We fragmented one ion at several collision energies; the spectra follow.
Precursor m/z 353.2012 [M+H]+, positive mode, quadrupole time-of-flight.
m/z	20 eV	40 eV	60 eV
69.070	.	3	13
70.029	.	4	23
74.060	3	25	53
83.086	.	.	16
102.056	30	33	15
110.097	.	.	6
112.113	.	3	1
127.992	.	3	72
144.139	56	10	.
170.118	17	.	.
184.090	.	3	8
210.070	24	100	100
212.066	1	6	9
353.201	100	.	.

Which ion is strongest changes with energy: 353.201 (C17H29N4O2S+) at the low end, 210.070 (C9H12N3OS+) at the high end.
1. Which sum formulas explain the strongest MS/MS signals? 210.070 C9H12N3OS+; 170.118 C9H16NO2+; 144.139 C8H18NO+; 127.992 C3H2N3OS+; 102.056 C4H8NO2+; 83.086 C6H11+; 74.060 C3H8NO+; 70.029 C3H4NO+
2. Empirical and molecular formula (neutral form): C17H28N4O2S
3. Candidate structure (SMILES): COCCN(C(=O)Nc1nnc(C2CCCCC2)s1)C1CCCC1
